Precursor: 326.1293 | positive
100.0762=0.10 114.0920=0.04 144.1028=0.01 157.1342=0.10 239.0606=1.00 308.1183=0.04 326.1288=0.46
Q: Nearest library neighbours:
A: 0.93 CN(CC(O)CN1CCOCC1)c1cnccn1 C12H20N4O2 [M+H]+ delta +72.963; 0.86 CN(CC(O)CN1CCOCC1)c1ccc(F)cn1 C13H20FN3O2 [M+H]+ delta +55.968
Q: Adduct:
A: [M+H]+
Q: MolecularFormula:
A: C13H19N5O3S
Q: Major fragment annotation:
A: 239.0606 C9H11N4O2S+; 157.1342 C8H17N2O+; 100.0762 C5H10NO+
Q: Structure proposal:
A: CN(CC(O)CN1CCOCC1)c1nnc(-c2ccon2)s1
Q: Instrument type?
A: Bruker timsTOF Pro 2
Q: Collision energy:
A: 20 eV
